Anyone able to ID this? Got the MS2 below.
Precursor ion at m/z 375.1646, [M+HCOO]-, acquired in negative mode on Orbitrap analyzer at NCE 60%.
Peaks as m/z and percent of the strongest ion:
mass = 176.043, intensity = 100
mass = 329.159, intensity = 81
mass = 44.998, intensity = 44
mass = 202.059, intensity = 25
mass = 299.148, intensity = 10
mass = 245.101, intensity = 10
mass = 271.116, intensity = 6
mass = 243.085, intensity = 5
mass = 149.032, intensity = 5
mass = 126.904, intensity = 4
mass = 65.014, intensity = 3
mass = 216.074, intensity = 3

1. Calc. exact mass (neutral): 330.1667
2. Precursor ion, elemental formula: C16H22F3N4O3-
3. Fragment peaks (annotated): 329.159 C15H20F3N4O-; 202.059 C8H7F3N3-; 176.043 C6H5F3N3-
4. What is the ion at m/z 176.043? C6H5F3N3-
5. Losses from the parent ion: CH2O2 (formic acid from the adduct) to 329.159
6. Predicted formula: C15H21F3N4O
7. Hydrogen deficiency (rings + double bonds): 6
8. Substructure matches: tertiary amine, aniline nitrogen, pyrrolidine, pyrimidine, trifluoromethyl
9. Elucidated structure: FC(F)(F)c1cc(NC2CCN(C3CCOCC3)C2)nc(C)n1
